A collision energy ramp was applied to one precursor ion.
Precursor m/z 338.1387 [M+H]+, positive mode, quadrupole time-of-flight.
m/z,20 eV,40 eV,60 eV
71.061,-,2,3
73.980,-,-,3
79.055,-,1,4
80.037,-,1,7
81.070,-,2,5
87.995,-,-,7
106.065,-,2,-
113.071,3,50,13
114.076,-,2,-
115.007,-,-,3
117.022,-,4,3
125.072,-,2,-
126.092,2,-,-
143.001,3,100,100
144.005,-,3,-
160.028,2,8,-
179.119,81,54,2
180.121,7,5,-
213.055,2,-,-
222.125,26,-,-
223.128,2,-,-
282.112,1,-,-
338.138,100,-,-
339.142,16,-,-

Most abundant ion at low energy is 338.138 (C15H21ClN5O2+); at high energy it is 143.001 (C5H4ClN2O+).
Question: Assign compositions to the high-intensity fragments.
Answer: 222.125 C11H16N3O2+, 143.001 C5H4ClN2O+, 113.071 C5H9N2O+
Question: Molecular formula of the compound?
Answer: C15H20ClN5O2
Question: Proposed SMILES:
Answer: CCc1nnc(CC2CCC(NC(=O)c3c(Cl)cnn3C)C2)o1
